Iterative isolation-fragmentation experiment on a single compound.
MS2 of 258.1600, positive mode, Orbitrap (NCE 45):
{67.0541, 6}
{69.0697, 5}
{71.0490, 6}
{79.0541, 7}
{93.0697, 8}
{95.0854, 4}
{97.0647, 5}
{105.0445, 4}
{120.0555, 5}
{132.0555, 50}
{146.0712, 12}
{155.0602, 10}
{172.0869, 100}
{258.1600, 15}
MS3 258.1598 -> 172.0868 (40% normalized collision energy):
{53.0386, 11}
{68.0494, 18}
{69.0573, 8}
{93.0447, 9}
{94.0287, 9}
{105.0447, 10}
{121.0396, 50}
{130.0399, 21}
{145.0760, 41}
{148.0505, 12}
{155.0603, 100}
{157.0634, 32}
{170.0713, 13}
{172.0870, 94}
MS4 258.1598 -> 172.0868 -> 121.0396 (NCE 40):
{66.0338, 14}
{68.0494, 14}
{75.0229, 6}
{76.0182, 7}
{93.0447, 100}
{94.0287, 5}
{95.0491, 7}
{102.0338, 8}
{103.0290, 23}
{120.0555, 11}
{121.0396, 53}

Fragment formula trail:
C15H20N3O+ -(C5H10O)-> C10H10N3+
ADDUCT: [M+H]+
FORMULA: C15H19N3O
SMILES: N#Cc1cccnc1N1CCCC1C1CCCOC1
